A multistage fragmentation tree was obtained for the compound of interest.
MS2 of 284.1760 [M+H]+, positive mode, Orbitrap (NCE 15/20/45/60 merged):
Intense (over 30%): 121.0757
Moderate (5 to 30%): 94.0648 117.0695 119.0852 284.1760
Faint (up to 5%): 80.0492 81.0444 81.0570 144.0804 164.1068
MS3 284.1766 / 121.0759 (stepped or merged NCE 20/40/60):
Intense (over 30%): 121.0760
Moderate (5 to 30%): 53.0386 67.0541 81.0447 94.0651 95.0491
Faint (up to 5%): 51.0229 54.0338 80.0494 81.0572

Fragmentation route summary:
C17H22N3O+, minus C10H13NO gives C7H9N2+
Formula: C17H21N3O
Smiles: CCc1cccc(CC(=O)NC2CCCc3cn[nH]c32)c1
